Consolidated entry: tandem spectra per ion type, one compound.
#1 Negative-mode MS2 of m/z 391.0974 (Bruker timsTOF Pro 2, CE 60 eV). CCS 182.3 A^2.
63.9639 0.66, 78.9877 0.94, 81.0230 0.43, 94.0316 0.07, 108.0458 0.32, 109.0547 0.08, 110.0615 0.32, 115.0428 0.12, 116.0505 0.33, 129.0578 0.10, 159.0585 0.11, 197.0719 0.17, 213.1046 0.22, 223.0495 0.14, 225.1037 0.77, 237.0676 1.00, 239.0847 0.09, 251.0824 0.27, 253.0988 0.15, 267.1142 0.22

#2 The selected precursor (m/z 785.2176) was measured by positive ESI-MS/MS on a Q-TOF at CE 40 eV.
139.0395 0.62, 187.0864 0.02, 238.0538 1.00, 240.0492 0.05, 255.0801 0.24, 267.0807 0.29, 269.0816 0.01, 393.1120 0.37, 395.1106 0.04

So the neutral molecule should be 392.1047 from 391.0974 as [M-H]-; 392.1052 from 785.2176 as [2M+H]+.
{"formula": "C18H20N2O6S", "fragments": "from the [2M+H]+ precursor, 255.0801 C11H15N2O3S+; 238.0538 C11H12NO3S+; 139.0395 C7H7O3+", "smiles": "C(=O)(NCc1cc(C(=O)O)c(C)o1)c1ccc2c(c1)CC(C)N2S(C)(=O)=O", "name": "5-{[(1-methanesulfonyl-2-methyl-2,3-dihydro-1H-indol-5-yl)formamido]methyl}-2-methylfuran-3-carboxylic acid"}
